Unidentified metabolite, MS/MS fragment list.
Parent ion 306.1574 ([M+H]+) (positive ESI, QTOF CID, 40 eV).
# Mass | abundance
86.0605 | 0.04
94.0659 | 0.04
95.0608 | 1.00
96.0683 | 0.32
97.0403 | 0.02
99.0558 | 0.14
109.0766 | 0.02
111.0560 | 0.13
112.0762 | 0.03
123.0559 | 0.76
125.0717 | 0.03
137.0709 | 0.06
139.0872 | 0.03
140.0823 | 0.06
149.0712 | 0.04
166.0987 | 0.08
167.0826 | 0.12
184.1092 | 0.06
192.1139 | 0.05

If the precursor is [M+H]+, then M = 306.1574 - 1.0073 = 305.1501 Da.
The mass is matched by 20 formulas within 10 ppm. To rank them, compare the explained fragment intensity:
C14H19N5O3 +4.4 ppm, 100%
C11H20FN5O4 +0.6 ppm, 99%
C9H20ClN9O +7.2 ppm, 99%
The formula C14H19N5O3 best accounts for the observed fragments, at +4.4 ppm and RDBE 8.
Annotated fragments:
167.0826 C8H11N2O2+, loss of C6H9N3O
166.0987 C8H12N3O+, loss of C6H8N2O2
123.0559 C6H7N2O+, loss of C8H13N3O2
111.0560 C5H7N2O+, loss of C9H13N3O2
99.0558 C4H7N2O+, loss of C10H13N3O2
96.0683 C5H8N2+, loss of C9H12N3O3
95.0608 C5H7N2+, loss of C9H13N3O3
Fragment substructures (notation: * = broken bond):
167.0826 *C1COCC1Oc1cnn(C)c1
166.0987 *CC(*)NC(=O)Cc1ccnn1C
123.0559 *C(=O)Cc1ccnn1C
111.0560 *C(*)Oc1cnn(C)c1
The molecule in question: N-[(3S,4S)-4-[(1-methyl-1H-pyrazol-4-yl)oxy]oxolan-3-yl]-2-(1-methyl-1H-pyrazol-5-yl)acetamide (C14H19N5O3), SMILES Cn1cc(OC2COCC2NC(=O)Cc2ccnn2C)cn1.
